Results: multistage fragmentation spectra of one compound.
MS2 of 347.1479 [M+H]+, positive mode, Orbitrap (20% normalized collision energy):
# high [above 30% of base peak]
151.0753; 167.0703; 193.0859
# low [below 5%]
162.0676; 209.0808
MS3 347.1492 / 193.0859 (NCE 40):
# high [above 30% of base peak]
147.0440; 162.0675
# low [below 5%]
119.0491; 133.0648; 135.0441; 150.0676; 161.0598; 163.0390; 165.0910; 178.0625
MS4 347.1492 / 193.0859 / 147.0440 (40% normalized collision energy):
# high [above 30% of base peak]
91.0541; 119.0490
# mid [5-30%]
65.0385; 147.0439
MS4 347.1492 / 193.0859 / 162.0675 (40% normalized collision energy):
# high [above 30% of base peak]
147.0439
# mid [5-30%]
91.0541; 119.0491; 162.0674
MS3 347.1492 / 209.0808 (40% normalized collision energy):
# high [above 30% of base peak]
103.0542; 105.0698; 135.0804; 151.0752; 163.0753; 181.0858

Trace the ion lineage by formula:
C19H23O6+, minus C8H10O3 gives C11H13O3+, minus C2H6O gives C9H7O2+
C19H23O6+, minus C8H10O3 gives C11H13O3+, minus CH3O gives C10H10O2+
C19H23O6+, minus C8H10O2 gives C11H13O4+
FORMULA: C19H22O6
NAME: Catechin tetramethylether
SMILES: C1(c2ccc(OC)c(OC)c2)Oc2cc(OC)cc(OC)c2CC1O
